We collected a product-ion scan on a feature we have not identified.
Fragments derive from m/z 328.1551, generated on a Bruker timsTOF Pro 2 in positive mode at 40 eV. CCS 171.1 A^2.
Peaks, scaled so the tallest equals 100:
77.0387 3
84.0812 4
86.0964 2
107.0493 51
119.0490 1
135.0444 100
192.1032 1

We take [M+H]+, so the intact neutral weighs 328.1551 - 1.0073 = 327.1478 Da.
Of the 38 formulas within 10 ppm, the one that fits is C19H21NO4 (+2.3 ppm, RDBE 10).
Assigned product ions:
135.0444 C8H7O2+, loss of C11H15NO2
107.0493 C7H7O+, loss of C12H15NO3
84.0812 C5H10N+, loss of C14H12O4
77.0387 C6H5+, loss of C13H17NO4; phenyl
These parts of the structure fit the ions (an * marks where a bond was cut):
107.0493 *COc1ccccc1*
Hence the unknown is CCN(Cc1ccc(C(=O)O)cc1)CC1COc2ccccc2O1, corresponding to C19H21NO4.
